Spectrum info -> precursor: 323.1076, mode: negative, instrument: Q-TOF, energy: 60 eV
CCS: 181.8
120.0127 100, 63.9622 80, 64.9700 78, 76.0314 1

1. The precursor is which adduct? [M-H]-
2. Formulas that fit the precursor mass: C15H20N2O4S (+1.5 ppm), C13H22F2N2OS2 (+2.2 ppm), C16H21O5P (+6.8 ppm), C19H12N6 (+7.8 ppm); 59 CHNOPSFCl formulas within 10 ppm
3. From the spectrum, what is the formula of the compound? C15H20N2O4S
4. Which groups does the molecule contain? amide; sulfonamide; benzene ring
5. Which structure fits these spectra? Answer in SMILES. C=CCNS(=O)(=O)c1cccc(C(=O)NC2CCCOC2)c1
